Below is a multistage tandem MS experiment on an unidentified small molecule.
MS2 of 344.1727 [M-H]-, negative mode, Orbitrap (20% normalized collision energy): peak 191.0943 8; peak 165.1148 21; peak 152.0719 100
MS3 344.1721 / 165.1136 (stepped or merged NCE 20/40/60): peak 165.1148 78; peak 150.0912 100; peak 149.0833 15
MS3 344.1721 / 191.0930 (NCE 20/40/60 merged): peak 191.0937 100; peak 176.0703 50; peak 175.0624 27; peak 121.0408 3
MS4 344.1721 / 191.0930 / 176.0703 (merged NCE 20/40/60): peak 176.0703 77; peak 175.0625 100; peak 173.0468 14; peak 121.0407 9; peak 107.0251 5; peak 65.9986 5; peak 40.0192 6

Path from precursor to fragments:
C17H22N5O3-, minus C9H9NO3 gives C8H13N4-
C17H22N5O3-, minus C8H11NO2 gives C9H11N4O-, minus CH3 gives C8H8N4O-
{"formula": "C17H23N5O3", "smiles": "COc1cc(NC(=O)Nc2c(C)nc(N(C)C)nc2C)cc(OC)c1"}
